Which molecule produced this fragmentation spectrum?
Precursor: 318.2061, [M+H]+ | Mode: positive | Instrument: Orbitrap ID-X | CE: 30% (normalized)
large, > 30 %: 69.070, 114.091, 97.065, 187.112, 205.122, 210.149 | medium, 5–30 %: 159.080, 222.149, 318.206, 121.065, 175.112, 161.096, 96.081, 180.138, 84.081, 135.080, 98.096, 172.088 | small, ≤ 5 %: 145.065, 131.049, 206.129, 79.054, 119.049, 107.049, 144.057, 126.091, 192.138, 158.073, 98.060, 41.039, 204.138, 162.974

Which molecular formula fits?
C19H27NO3
Anyone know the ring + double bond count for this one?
7
SMILES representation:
COc1ccccc1C1(CNC(=O)C2CCCC2)CCOCC1
